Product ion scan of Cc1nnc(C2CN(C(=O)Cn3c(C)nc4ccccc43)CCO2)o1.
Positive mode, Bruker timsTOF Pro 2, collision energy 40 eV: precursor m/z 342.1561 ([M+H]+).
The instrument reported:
84.0452 4
86.0612 2
98.0605 45
111.0560 7
126.0553 3
131.0613 3
133.0766 4
145.0765 44
146.0840 17
169.0618 2
173.0715 58
182.0932 5
202.0984 20
210.0881 26
230.0931 13
258.1245 100
285.1355 5
301.1302 4
342.1568 24
CCS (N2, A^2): 177.2
